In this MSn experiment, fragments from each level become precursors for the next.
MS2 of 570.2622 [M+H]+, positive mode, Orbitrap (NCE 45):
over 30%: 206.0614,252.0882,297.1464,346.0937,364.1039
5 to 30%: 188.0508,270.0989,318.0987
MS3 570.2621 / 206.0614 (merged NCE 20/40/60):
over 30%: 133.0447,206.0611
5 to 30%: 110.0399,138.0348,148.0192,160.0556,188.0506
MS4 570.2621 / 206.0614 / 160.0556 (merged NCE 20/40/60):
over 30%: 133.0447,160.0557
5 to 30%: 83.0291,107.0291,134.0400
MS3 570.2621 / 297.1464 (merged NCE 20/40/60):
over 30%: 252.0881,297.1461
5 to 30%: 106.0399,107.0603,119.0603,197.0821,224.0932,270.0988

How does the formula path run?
C31H33FN7O3+, minus C20H24N6O gives C11H9FNO2+, minus CH2O2 gives C10H7FN+
C31H33FN7O3+, minus C16H16FNO2 gives C15H17N6O+
1. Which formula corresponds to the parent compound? C31H32FN7O3
2. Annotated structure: CN(C)C(=O)c1cc2cnc(Nc3ccc(NC(=O)C4(C(=O)Nc5ccc(F)cc5)CC4)cc3)nc2n1C1CCCC1
3. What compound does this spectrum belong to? CDK9-IN-8
